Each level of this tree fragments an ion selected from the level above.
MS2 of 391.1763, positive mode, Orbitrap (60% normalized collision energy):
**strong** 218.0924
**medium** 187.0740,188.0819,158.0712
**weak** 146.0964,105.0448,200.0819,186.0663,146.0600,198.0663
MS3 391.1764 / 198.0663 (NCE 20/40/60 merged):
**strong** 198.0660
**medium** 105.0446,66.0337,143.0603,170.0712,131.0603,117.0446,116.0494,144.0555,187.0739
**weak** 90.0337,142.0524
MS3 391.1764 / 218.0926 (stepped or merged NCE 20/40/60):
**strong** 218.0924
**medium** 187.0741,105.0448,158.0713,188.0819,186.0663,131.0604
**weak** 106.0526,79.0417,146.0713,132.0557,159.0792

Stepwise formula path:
C22H23N4O3+, minus C11H15NO2 gives C11H8N3O+
C22H23N4O3+, minus C11H11NO gives C11H12N3O2+
Which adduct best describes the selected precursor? [M+H]+. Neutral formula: C22H22N4O3. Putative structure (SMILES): COCc1cc(=O)n(CC(=O)Nc2ccc3c(c2)CCC3)c(-c2ccncc2)n1.
